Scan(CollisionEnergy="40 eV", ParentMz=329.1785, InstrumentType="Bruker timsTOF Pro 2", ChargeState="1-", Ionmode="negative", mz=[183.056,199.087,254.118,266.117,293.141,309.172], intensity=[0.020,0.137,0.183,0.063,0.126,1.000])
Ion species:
[M-H]-
Give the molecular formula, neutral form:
C18H23FN4O
Proposed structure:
CC(C)CC(=O)Nc1cc(-c2nnc3n2CCCCC3)ccc1F
Structure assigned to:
N-(2-fluoro-5-{5H,6H,7H,8H,9H-[1,2,4]triazolo[4,3-a]azepin-3-yl}phenyl)-3-methylbutanamide
